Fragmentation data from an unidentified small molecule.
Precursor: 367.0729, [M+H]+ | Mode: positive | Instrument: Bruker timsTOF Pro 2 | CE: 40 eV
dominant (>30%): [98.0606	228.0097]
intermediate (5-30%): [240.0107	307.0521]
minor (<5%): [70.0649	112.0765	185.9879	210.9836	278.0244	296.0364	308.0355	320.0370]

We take [M+H]+, so the intact neutral weighs 367.0729 - 1.0073 = 366.0656 Da.
Of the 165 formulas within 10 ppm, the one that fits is C16H16Cl2N4O2 (+1.6 ppm, RDBE 10).
How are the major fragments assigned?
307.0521 C14H13Cl2N4+, loss of C2H4O2
296.0364 C13H12Cl2N3O+, loss of C3H5NO
240.0107 C10H8Cl2N3+, loss of C6H9NO2
228.0097 C9H8Cl2N3+, loss of C7H9NO2
98.0606 C5H8NO+, loss of C11H9Cl2N3O
70.0649 C4H8N+, loss of C12H9Cl2N3O2; pyrrolinium (proline/pyrrolidine immonium)
Annotation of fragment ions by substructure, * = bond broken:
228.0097 *Nc1cc(-c2cc(Cl)cc(Cl)c2)[nH]n1
70.0649 *C1CCN(*)C1
Everything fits CC(=O)N1CCC(C(=O)Nc2cc(-c3cc(Cl)cc(Cl)c3)[nH]n2)C1, a C16H16Cl2N4O2 molecule.
